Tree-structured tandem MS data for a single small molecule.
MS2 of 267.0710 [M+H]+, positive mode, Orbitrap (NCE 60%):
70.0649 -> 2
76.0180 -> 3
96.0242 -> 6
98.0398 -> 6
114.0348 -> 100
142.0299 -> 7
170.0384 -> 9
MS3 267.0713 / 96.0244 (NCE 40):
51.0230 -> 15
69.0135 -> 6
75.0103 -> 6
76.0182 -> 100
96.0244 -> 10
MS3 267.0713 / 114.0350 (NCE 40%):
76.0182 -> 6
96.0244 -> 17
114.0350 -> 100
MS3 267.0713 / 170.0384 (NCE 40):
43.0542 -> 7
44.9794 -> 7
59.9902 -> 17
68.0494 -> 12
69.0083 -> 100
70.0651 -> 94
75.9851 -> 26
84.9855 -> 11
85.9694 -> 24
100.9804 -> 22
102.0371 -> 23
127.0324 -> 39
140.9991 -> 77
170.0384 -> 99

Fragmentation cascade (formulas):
C11H12FN4OS+, minus C6H9N3OS gives C5H3FN+
C11H12FN4OS+, minus C5H4FN gives C6H8N3OS+
formula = C11H11FN4OS
smiles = CCCc1nnc(NC(=O)c2ccc(F)cn2)s1
